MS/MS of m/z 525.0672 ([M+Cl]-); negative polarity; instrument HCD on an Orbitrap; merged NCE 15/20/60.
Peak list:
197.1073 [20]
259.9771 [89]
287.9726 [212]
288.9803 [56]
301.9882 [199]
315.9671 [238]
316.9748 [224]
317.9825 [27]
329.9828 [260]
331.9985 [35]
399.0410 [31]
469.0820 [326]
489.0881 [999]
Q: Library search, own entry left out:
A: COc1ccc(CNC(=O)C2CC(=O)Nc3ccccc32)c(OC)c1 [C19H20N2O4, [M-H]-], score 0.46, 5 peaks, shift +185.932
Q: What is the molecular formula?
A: C23H21Cl2FN4O3
Q: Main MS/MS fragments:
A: 489.0881 C23H20Cl2FN4O3-; 469.0820 C23H19Cl2N4O3-; 329.9828 C15H6Cl2N3O2-
Q: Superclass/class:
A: Diazanaphthalenes / Benzodiazines
Q: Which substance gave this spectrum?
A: Poziotinib
Q: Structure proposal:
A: C=CC(=O)N1CCC(Oc2cc3c(Nc4ccc(Cl)c(Cl)c4F)ncnc3cc2OC)CC1
